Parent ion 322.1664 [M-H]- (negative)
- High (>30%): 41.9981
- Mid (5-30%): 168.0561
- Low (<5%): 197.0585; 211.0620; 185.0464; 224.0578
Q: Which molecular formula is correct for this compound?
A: C18H21N5O
Q: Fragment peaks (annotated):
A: 211.0620 C11H7N4O-, 168.0561 C10H6N3-
Q: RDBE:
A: 11
Q: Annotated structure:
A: Cc1nnc(-c2nnc(NCC3CCCCC3)c3ccccc23)o1
Q: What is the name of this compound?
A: N-(CYCLOHEXYLMETHYL)-4-(5-METHYL-1,3,4-OXADIAZOL-2-YL)PHTHALAZIN-1-AMINE
Q: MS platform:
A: Orbitrap ID-X
Q: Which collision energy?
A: NCE 60
